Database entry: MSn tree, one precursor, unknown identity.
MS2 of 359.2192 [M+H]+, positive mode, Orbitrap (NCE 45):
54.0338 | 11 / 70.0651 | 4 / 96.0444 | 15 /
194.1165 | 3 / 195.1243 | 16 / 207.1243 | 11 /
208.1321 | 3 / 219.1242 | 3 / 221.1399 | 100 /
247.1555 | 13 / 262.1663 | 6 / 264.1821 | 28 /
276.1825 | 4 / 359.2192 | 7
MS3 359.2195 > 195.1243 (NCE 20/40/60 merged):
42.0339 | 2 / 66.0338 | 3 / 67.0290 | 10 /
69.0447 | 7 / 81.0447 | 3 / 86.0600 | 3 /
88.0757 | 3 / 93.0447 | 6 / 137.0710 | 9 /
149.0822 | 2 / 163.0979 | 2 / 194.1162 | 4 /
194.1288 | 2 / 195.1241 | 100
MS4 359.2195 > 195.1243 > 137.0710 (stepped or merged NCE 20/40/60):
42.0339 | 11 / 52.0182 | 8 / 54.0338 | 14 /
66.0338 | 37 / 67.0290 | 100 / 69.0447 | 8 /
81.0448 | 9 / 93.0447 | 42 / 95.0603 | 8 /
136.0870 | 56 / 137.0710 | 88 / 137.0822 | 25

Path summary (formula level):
C18H27N6O2+ -(C9H12N2O)-> C9H15N4O+ -(C2H6N2)-> C7H9N2O+
formula	C18H26N6O2
smiles	Cc1nc(N2CCOCC2)cc(N2CCN(Cc3cnoc3C)CC2)n1
